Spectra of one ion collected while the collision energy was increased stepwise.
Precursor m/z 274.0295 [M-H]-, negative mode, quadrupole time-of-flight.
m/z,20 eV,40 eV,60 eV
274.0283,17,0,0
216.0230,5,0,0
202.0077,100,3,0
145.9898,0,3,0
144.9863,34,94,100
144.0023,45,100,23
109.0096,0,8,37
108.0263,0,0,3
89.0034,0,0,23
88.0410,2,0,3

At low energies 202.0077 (C8H6ClFNO2-) dominates the spectrum; 144.9863 (C6H3ClFO-) does so at high energies.
FORMULA: C11H11ClFNO4
SMILES: O=C(O)CCNC(=O)COc1ccc(F)c(Cl)c1
NAME: 3-[2-(3-chloro-4-fluorophenoxy)acetamido]propanoic acid
